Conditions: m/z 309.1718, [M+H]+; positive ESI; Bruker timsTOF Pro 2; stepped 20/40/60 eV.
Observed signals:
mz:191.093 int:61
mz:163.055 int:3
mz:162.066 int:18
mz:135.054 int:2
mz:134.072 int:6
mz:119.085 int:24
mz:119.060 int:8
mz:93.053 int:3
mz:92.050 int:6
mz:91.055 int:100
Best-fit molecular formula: C18H20N4O. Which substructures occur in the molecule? secondary amine; benzene ring; pyridine. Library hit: {[3-(4-methylpyridin-2-yl)-1,2,4-oxadiazol-5-yl]methyl}[(1R)-1-phenylpropyl]amine. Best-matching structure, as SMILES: CCC(NCc1nc(-c2cc(C)ccn2)no1)c1ccccc1.
